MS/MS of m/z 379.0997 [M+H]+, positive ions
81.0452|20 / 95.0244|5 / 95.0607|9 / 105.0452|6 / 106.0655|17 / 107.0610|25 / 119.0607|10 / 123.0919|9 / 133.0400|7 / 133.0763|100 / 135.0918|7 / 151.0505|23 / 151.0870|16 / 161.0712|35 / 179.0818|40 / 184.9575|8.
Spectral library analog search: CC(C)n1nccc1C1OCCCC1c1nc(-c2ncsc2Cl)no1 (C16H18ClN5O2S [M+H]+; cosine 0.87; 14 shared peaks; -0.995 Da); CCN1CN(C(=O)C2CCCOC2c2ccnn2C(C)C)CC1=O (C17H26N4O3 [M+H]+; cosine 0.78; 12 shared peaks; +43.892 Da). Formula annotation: C17H19ClN4O2S. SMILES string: CC(C)n1nccc1C1OCCCC1c1nc(-c2ccsc2Cl)no1. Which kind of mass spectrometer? Bruker timsTOF Pro 2. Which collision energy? 40 eV. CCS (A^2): 184.8.
